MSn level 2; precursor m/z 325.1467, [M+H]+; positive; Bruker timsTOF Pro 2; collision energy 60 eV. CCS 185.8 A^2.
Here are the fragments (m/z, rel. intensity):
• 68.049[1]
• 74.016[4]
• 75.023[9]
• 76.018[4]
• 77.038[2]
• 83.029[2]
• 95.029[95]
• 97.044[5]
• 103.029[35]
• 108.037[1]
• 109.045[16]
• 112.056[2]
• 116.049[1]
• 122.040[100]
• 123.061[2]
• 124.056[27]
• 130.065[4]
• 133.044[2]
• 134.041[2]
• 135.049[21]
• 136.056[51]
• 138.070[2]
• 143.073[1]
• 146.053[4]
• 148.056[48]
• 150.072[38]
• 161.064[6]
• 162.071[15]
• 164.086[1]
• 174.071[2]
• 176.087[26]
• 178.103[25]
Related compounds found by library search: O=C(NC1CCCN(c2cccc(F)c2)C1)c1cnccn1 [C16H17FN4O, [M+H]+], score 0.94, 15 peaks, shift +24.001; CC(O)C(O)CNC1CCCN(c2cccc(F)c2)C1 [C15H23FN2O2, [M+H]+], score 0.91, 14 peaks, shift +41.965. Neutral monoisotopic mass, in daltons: 324.1386. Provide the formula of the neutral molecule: C18H17FN4O. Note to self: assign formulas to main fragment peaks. 136.056 C8H7FN+; 122.040 C7H5FN+; 95.029 C6H4F+. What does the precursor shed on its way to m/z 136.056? C10H11N3O. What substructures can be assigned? amide, aniline nitrogen, nitrile, benzene ring, pyridine, piperidine, aryl fluoride. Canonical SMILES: N#Cc1ccc(C(=O)NC2CCCN(c3cccc(F)c3)C2)nc1.
